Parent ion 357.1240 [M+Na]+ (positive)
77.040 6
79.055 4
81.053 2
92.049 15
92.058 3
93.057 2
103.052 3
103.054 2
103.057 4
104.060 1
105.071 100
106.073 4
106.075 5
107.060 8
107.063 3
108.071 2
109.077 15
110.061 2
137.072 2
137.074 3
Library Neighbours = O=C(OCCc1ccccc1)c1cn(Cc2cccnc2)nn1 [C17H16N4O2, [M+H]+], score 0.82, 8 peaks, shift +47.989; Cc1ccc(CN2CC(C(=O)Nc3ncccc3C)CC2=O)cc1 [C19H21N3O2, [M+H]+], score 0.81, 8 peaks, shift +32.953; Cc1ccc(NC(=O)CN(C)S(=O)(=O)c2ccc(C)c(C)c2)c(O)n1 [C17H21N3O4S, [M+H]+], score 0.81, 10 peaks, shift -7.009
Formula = C17H22N2O3S
Fragments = 109.077 C6H9N2+; 107.060 C6H7N2+; 105.071 C8H9+; 92.049 C6H6N+; 77.040 C6H5+
Diagnostic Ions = 77.040 = phenyl
Groups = methoxy; aniline nitrogen; sulfonamide; benzene ring
Smiles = CCS(=O)(=O)Nc1ccc(NC(C)c2ccccc2)cc1OC
Name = N-{2-methoxy-4-[(1-phenylethyl)amino]phenyl}ethane-1-sulfonamide
Instrument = Bruker timsTOF Pro 2
Collision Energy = 60 eV
Ccs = 257.9
